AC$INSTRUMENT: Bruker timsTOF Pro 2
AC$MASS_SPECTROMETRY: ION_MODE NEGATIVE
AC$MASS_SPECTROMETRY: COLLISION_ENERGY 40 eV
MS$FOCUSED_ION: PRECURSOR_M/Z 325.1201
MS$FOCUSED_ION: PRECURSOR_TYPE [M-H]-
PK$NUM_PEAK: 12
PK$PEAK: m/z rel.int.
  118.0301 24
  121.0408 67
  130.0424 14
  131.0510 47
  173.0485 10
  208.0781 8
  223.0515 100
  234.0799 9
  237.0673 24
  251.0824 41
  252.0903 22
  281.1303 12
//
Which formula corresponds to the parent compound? C18H18N2O4. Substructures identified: carboxylic acid, amide, benzene ring, pyridine. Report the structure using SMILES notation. CCOc1ccc(C2(NC(=O)c3ccc(C(=O)O)cn3)CC2)cc1. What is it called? 6-{[1-(4-ethoxyphenyl)cyclopropyl]carbamoyl}pyridine-3-carboxylic acid.
